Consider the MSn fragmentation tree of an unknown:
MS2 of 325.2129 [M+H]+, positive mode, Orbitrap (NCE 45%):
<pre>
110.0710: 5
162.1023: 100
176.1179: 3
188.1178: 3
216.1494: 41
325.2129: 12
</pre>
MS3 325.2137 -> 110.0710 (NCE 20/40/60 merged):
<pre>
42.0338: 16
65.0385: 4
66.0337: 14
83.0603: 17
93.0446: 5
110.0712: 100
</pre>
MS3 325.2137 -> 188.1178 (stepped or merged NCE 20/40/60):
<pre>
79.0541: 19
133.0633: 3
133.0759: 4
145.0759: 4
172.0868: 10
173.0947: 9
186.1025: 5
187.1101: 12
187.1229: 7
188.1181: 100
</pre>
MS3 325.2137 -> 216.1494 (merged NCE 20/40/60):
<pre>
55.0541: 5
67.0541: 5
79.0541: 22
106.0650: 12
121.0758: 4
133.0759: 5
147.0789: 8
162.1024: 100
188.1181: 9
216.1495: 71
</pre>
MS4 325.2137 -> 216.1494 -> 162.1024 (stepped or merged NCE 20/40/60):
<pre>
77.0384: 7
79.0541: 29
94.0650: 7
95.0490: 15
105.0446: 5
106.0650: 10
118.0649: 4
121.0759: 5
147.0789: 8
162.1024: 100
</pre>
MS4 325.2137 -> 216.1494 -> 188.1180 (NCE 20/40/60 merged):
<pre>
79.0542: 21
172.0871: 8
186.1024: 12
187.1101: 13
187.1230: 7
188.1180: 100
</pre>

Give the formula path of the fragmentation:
C18H25N6+ -(C13H17N3)-> C5H8N3+
C18H25N6+ -(C7H11N3)-> C11H14N3+
C18H25N6+ -(C5H7N3)-> C13H18N3+ -(C4H6)-> C9H12N3+
C18H25N6+ -(C5H7N3)-> C13H18N3+ -(C2H4)-> C11H14N3+
1. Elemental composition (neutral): C18H24N6
2. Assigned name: 6-methyl-N-[1-(5,6,7,8-tetrahydroquinazolin-4-yl)piperidin-4-yl]pyrimidin-4-amine
3. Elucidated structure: Cc1cc(NC2CCN(c3ncnc4c3CCCC4)CC2)ncn1
